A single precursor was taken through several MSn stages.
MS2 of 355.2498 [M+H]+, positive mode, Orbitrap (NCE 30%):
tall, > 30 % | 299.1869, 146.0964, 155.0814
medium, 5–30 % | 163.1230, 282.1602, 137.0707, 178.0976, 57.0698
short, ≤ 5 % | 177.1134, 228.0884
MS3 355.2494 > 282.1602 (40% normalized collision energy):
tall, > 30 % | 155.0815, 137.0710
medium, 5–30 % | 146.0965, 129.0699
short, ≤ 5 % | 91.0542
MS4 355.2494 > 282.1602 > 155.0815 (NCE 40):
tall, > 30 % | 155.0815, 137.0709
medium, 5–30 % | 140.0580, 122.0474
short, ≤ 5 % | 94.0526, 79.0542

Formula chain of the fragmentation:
C21H31N4O+ -(C4H11N)-> C17H20N3O+
formula: C21H30N4O
smiles: CC(C)(C)n1nc(C(=O)N2CC(N)C(c3ccccc3)C2)cc1C(C)C
